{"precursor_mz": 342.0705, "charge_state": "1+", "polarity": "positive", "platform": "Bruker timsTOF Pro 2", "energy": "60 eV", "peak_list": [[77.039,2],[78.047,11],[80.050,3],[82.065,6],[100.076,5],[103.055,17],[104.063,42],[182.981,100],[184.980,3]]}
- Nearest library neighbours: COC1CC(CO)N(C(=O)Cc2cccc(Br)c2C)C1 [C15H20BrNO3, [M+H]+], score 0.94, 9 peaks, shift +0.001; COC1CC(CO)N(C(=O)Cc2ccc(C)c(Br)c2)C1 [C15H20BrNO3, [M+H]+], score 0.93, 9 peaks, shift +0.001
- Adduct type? [M+H]+
- Composition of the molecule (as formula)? C15H20BrNO3
- Elucidated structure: COC1CC(CO)N(C(=O)Cc2ccc(Br)cc2C)C1
